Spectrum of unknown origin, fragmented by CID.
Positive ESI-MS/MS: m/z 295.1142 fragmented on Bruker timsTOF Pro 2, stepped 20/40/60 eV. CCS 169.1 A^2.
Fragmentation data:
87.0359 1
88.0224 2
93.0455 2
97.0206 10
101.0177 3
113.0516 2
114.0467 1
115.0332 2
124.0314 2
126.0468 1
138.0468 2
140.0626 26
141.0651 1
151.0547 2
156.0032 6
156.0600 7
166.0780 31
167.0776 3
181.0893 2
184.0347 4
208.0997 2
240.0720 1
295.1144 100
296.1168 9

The [M+H]+ assignment implies a neutral mass of 295.1142 - 1.0073 = 294.1069 Da.
Entry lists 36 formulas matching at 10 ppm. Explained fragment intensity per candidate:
C9H16F2N6OS -1.7 ppm, 91%
C12H15FN6S +2.1 ppm, 92%
C10H17F2N4O2P +4.1 ppm, 91%
C6H17F3N6O2S -5.6 ppm, 86%
C9H13F3N6O2 +5.8 ppm, 89%
C12H15FN6S explains the most fragment signal, so it is taken as the formula (+2.1 ppm, 8 rings plus double bonds).
Taking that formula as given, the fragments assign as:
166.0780 C8H9FN3+, loss of C4H7N3S
156.0600 C6H10N3S+, loss of C6H6FN3
140.0626 C6H7FN3+, loss of C6H9N3S
97.0206 C4H2FN2+, loss of C8H14N4S
Suggested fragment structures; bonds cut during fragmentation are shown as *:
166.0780 *CCN(CC*)c1cc(F)ncn1
97.0206 *c1cc(F)ncn1
Record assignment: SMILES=CCc1nsc(N2CCN(c3cc(F)ncn3)CC2)n1; formula=C12H15FN6S
